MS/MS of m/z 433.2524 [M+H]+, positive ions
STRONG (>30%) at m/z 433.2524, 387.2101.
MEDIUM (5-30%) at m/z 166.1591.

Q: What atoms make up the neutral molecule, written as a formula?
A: C24H36N2O3S
Q: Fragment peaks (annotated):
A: 387.2101 C22H31N2O2S+, 166.1591 C11H20N+
Q: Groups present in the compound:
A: ester; amide; tertiary amine; pyrrolidine; thiophene
Q: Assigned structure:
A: CCOC(=O)c1c(NC(=O)CN2CC3(C)CC2CC(C)(C)C3)sc2c1CCC(C)C2
Q: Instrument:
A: Orbitrap ID-X
Q: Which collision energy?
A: 20% (normalized)
